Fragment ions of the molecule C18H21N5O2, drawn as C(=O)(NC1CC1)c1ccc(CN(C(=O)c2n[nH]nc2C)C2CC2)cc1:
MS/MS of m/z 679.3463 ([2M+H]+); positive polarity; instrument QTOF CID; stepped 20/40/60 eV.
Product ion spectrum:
340.178	999	C18H22N5O2+
174.092	567	C11H12NO+
129.071	259	C10H9+
283.120	238	C15H15N4O2+
231.149	98	C14H19N2O+
146.099	62
255.112	44	C15H15N2O2+
146.104	35
157.066	23	C11H9O+
CCS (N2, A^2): 258.6
